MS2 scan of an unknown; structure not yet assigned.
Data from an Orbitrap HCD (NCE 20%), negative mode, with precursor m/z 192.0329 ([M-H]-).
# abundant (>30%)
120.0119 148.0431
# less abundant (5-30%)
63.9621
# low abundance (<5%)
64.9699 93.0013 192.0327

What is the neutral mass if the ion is [M-H]-? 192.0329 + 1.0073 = 193.0402 Da.
Of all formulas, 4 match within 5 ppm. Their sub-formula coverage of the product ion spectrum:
C7H4FN5O +1.0 ppm, 29%
C9H8ClN3 -2.6 ppm, 0%
C7H12FNS2 +3.4 ppm, 0%
C6H11NO4S -3.6 ppm, 100%
With C6H11NO4S, the peak at m/z 148.0431 becomes C5H10NO2S-; with C7H4FN5O it stays unassigned.
The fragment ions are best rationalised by C6H11NO4S (delta -3.6 ppm, RDBE 2).
Product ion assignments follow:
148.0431 C5H10NO2S-, loss of carbon dioxide (CO2)
120.0119 C3H6NO2S-, loss of C3H4O2
63.9621 O2S-, loss of C6H10NO2
Conclusion: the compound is CCS(=O)(=O)N1CC(C(=O)O)C1, formula C6H11NO4S.
